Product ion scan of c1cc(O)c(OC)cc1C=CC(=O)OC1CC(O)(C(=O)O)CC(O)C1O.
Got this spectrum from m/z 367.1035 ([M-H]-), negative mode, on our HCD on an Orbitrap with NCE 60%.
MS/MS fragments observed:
(134.036,1000) [C8H6O2-] (117.034,105) [C8H5O-]
(193.050,79) [C10H9O4-] (149.060,34) [C9H9O2-]
(111.044,29) [C6H7O2-] (93.034,25) [C6H5O-]
